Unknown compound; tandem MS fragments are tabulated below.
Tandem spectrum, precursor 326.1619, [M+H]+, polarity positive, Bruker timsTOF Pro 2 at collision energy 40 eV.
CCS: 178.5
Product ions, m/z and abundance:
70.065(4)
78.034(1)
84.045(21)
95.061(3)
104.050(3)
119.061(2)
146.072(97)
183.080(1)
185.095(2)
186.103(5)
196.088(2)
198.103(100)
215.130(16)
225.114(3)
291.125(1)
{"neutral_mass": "325.1539", "precursor_ion": "C17H20N5O2+", "fragments": "198.103 C12H12N3+; 146.072 C8H8N3+; 84.045 C4H6NO+", "diagnostic_ions": "70.065 = pyrrolinium (proline/pyrrolidine immonium)", "formula": "C17H19N5O2", "groups": "amide; lactam; benzene ring; pyrrolidine", "smiles": "O=C1CCC(C(=O)N2CCCC2c2nc(-c3ccccc3)n[nH]2)N1"}
